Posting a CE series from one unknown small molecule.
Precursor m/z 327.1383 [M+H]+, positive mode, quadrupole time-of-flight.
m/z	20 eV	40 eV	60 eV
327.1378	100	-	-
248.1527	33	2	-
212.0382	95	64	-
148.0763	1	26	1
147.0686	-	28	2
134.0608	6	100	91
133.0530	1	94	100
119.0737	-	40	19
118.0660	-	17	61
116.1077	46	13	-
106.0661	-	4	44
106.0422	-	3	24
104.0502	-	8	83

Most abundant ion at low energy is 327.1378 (C15H23N2O4S+); at high energy it is 133.0530 (C8H7NO+).
- Which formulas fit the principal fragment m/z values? 248.1527 C14H20N2O2+; 212.0382 C9H10NO3S+; 134.0608 C8H8NO+; 133.0530 C8H7NO+; 118.0660 C8H8N+; 116.1077 C6H14NO+; 106.0661 C7H8N+; 106.0422 C7H6O+
- Formula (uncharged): C15H22N2O4S
- Structural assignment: Cc1ccc(NS(C)(=O)=O)c(C(=O)NC(C)C2CCCO2)c1
- State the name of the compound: 2-methanesulfonamido-5-methyl-N-[1-(oxolan-2-yl)ethyl]benzamide
